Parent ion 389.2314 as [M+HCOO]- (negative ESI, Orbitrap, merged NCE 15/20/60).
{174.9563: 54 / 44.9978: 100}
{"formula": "C18H28N6O", "rdbe": "8", "groups": "urea, piperidine, pyrazole", "smiles": "C1(c2ccnn2C)CCN(C(=O)Nc2cnn(CC(C)C)c2C)CC1"}
